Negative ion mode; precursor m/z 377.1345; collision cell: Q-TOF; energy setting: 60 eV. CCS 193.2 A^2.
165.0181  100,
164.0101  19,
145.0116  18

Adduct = [M-H]-
Neutral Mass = 378.1413
Formula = C19H23FN2O3S
Smiles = Cc1c(C(=O)N2CCCC(N(C)CC(=O)O)CC2)sc2cccc(F)c12
